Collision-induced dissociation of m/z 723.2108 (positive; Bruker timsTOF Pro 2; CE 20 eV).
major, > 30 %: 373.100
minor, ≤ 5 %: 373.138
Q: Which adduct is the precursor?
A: [2M+Na]+
Q: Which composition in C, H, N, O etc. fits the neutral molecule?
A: C17H19FN2O3S
